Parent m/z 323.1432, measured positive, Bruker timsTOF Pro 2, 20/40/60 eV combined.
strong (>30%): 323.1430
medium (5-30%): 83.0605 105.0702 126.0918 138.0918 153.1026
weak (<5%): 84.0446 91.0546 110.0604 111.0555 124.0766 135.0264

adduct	[M+H]+
formula	C16H22N2O3S
smiles	c1(C)nc(C(C)C)oc1CNS(=O)(=O)c1ccccc1CC
